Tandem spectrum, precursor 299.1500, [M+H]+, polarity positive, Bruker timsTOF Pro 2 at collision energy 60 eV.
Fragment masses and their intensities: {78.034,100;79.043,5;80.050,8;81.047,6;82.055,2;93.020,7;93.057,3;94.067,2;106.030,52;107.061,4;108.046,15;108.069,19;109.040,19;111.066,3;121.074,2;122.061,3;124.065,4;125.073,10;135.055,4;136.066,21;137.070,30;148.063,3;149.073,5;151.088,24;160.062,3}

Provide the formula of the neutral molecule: C16H18N4O2
SMILES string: COc1ccc(N2CCN(C(=O)c3ccncc3)CC2)nc1
